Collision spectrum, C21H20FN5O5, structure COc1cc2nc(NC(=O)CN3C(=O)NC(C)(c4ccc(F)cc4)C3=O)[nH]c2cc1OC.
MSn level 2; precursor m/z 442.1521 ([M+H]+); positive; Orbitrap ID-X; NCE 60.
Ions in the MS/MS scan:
      Ion m/z  Relative [%]
---------------------------
     109.0444            55
     121.0444            12
     138.0709             8
     149.0580             3
     150.0702            29
     161.0579             4
     163.0736            17
     164.0503            24
     178.0608            74
     179.0686            44
     190.0606             5
     191.0685             4
     193.0772            15
     194.0921           100
     206.0923             8
     220.0714            17
